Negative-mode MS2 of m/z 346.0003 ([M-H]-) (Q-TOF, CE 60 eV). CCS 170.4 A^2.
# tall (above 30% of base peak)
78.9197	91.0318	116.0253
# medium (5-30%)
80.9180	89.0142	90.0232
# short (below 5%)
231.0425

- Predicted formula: C15H11BrFN3O
- Note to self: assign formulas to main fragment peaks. 116.0253 C6H2N3-, 89.0142 C5HN2-, 78.9197 Br-
- Which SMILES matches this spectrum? N#Cc1ccc(C(=O)N2CCc3c(Br)ccc(F)c3C2)[nH]1
